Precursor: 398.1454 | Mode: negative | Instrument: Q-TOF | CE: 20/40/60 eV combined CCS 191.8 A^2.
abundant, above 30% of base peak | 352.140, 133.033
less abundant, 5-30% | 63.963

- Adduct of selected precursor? [M+HCOO]-
- State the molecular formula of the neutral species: C18H24FNO3S
- Any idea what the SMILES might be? N(CC1(c2ccc(F)cc2)CC1)C(=O)CCS(=O)(=O)C1CCCC1
